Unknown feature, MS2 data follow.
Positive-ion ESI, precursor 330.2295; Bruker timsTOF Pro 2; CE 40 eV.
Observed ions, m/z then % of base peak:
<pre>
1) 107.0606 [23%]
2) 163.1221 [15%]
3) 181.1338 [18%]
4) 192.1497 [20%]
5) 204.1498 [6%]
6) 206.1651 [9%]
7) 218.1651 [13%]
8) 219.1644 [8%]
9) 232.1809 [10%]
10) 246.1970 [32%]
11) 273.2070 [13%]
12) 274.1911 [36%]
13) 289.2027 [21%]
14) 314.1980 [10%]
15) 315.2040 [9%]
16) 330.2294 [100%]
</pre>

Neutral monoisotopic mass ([M+H]+): 330.2295 - 1.0073 = 329.2222 Da
Entry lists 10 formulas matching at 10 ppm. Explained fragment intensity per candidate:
C15H28FN5O2 -1.5 ppm, 71%
C18H27N5O +2.0 ppm, 97%
C16H32N3O2P -3.0 ppm, 48%
C13H27F4N5 +6.0 ppm, 31%
C15H31N5OS -8.2 ppm, 38%
The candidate C18H27N5O wins on explained fragment intensity; error +2.0 ppm, RDBE 8.
Reading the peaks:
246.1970 C15H24N3+, loss of C3H4N2O
218.1651 C13H20N3+, loss of C5H8N2O
192.1497 C11H18N3+, loss of C7H10N2O
163.1221 C10H15N2+, loss of C8H13N3O
107.0606 C6H7N2+, loss of C12H21N3O
Fragments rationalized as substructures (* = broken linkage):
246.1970 *C1CCCN(c2nc(C(C)(C)C)nc(C)c2C)C1
163.1221 *c1nc(C(C)(C)C)nc(C)c1C
107.0606 *c1nc(*)c(C)c(C)n1
Best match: 2-tert-butyl-4,5-dimethyl-6-[3-(3-methyl-1,2,4-oxadiazol-5-yl)piperidin-1-yl]pyrimidine (C18H27N5O), SMILES Cc1noc(C2CCCN(c3nc(C(C)(C)C)nc(C)c3C)C2)n1
